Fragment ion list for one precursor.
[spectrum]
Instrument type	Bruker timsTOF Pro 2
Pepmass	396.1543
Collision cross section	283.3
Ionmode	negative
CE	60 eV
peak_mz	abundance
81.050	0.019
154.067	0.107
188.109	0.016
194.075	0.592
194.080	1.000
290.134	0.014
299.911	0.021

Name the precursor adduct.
[M+HCOO]-
Based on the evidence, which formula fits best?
C18H20F3N3O
Compound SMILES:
O=C(NCc1ccc(-c2c[nH]cn2)cc1)C1CCC(C(F)(F)F)CC1
